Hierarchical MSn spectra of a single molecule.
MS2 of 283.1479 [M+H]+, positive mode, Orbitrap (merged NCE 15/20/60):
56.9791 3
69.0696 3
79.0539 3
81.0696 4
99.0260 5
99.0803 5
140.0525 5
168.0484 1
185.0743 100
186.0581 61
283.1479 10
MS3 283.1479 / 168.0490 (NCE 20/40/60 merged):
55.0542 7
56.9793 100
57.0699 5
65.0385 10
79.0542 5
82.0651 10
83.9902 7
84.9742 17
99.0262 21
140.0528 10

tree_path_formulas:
C14H23N2O2S+, minus C6H13NO gives C8H10NOS+
- Which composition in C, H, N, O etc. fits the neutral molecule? C14H22N2O2S
- Tentative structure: C(=O)(NC1(C)CCOCC1)c1csc(CC(C)C)n1
